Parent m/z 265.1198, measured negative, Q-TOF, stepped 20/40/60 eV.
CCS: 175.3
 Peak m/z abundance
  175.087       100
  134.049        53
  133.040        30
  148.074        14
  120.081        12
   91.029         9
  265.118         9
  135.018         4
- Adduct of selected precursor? [M-H]-
- What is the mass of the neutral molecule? 266.1267
- Deduce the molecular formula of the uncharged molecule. C13H18N2O4
- Fragmentation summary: 175.087 C10H11N2O-, 134.049 C7H6N2O-, 133.040 C7H5N2O-, 91.029 C5H3N2-
- What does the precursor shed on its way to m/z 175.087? C3H6O3
- SMILES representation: CCOC1CC(O)(CNc2cccc(C(=O)O)n2)C1
- Compound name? 6-{[(3-ethoxy-1-hydroxycyclobutyl)methyl]amino}pyridine-2-carboxylic acid
